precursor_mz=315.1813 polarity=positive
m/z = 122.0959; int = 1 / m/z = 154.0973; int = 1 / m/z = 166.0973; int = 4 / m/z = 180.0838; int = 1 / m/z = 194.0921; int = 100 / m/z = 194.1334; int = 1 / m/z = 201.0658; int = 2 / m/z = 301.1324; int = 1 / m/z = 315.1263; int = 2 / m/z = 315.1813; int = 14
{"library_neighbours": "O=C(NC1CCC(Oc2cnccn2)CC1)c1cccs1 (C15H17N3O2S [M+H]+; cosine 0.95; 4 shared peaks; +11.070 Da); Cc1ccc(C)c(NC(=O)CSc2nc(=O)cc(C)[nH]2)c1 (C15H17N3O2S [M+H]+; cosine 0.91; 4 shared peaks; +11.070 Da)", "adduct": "[M+H]+", "neutral_mass": "314.1743", "formula": "C17H22N4O2", "precursor_ion": "C17H23N4O2+", "smiles": "CCc1nc(N)n(CC(=O)Nc2cccc(C)c2C)c(=O)c1C", "instrument": "Orbitrap ID-X", "collision_energy": "NCE 20"}
